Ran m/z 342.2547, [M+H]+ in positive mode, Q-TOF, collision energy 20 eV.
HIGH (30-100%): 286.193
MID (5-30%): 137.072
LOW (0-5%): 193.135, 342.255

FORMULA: C21H31N3O
SMILES: CCc1cccc(CC)c1NC(=O)c1cc(C(C)C)n(C(C)(C)C)n1
NAME: 1-tert-butyl-N-(2,6-diethylphenyl)-5-(propan-2-yl)-1H-pyrazole-3-carboxamide
